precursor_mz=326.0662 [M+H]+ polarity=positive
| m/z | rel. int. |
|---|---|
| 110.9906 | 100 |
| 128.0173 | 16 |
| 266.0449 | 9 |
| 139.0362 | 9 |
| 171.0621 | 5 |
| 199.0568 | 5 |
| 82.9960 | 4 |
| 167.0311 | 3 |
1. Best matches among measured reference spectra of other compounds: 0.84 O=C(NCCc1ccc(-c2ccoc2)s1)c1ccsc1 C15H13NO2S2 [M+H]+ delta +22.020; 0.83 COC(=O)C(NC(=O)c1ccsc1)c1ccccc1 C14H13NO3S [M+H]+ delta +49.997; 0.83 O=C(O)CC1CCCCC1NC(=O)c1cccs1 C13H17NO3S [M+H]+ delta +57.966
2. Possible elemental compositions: C8H13F2N7OS2 (-0.6 ppm), C15H13F2NO3S (+1.5 ppm), C10H9ClFN9O (-4.1 ppm), C12H12ClF4N3O (-4.9 ppm); 83 CHNOPSFCl formulas within 10 ppm
3. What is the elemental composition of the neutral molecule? C15H13F2NO3S
4. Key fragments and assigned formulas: 266.0449 C13H10F2NOS+; 199.0568 C10H9F2O2+; 171.0621 C9H9F2O+; 139.0362 C8H5F2+
5. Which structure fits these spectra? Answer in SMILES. COC(=O)C(C)(NC(=O)c1cccs1)c1cc(F)ccc1F
6. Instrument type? Bruker timsTOF Pro 2
7. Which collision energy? stepped 20/40/60 eV
8. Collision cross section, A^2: 165.5
